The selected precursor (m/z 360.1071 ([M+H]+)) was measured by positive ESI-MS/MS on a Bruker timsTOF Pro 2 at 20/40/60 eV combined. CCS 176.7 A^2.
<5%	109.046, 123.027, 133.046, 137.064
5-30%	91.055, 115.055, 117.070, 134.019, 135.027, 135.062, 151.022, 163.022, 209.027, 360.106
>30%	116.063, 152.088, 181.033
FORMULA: C19H18FNO3S
SMILES: c12ccccc1S(=O)(=O)CCC2C(=O)NC1(c2ccccc2F)CC1
